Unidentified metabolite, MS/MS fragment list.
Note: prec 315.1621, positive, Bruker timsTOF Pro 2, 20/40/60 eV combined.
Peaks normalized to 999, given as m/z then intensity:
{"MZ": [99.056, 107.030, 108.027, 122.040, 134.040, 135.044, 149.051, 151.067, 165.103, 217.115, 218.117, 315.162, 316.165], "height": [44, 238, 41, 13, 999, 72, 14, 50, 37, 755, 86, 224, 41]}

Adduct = [M+H]+
Neutral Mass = 314.1543
Precursor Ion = C17H20FN4O+
Fragments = 217.115 C13H14FN2+; 151.067 C8H8FN2+; 134.040 C8H5FN+; 107.030 C7H4F+; 99.056 C4H7N2O+
Formula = C17H19FN4O
Rdbe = 10
Groups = secondary amine, nitrile, benzene ring, pyrazole, aryl fluoride
Smiles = Cn1cc(OC2CCCC2NCc2ccc(C#N)c(F)c2)cn1
